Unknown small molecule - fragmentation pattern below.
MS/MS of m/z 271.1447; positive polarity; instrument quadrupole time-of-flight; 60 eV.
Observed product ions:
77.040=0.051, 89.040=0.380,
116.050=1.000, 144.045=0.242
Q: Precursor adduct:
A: [M+H]+
Q: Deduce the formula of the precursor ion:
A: C16H19N2O2+
Q: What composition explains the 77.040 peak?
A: C6H5+
Q: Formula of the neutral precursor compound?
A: C16H18N2O2
Q: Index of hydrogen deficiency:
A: 9
Q: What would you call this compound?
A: 1-(5-methyl-2-phenyl-1,3-oxazole-4-carbonyl)piperidine
Q: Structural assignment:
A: Cc1oc(-c2ccccc2)nc1C(=O)N1CCCCC1
